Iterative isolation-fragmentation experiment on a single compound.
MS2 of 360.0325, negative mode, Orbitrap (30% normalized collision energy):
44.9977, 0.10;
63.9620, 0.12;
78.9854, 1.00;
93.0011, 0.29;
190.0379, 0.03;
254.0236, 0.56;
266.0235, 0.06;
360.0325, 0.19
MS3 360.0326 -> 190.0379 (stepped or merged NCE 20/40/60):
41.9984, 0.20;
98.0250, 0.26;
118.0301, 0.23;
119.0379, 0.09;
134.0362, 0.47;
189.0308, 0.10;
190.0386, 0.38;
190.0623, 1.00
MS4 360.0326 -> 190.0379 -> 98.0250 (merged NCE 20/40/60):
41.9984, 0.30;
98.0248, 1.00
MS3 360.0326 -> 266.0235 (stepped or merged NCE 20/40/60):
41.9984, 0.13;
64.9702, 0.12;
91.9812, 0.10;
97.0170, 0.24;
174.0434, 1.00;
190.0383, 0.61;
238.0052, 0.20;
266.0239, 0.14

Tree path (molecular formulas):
C12H14N3O6S2- -(C2H6O2S)-> C10H8N3O4S-
By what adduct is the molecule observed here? [M-H]-. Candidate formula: C12H15N3O6S2. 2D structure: CS(=O)(=O)CCNS(=O)(=O)c1ccc(N2C(=O)CCC2=O)nc1.
